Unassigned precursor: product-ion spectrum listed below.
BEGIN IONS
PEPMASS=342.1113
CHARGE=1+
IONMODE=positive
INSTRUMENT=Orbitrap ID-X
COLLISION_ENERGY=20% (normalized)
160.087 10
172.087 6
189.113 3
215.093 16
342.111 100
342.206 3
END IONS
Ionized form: [M+H]+. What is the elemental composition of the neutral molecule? C17H16ClN5O. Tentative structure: Cn1nc(-c2ccccn2)cc1CNC(=O)Nc1ccccc1Cl.
